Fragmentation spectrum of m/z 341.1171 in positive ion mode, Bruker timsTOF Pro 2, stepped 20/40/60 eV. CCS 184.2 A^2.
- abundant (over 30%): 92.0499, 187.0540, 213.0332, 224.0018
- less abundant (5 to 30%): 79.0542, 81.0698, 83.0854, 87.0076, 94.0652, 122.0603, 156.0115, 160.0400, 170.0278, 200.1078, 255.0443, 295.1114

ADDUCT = [M+H]+
FORMULA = C15H20N2O5S
PRECURSOR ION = C15H21N2O5S+
GROUPS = carboxylic acid, amide, sulfonamide, benzene ring
SMILES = S(=O)(=O)(NC)c1cccc(NC(=O)C(C(=O)O)C2CCCC2)c1
